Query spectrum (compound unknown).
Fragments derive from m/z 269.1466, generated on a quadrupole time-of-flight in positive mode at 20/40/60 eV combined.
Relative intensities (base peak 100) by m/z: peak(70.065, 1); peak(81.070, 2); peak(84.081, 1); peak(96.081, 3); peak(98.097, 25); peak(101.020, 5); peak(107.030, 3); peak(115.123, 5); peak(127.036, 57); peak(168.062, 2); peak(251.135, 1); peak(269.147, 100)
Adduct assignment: [M+H]+. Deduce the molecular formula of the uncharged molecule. C14H18F2N2O. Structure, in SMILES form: O=C(Cc1ccc(F)c(F)c1)NCC1CCCNC1. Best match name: 2-(3,4-difluorophenyl)-N-[(piperidin-3-yl)methyl]acetamide.
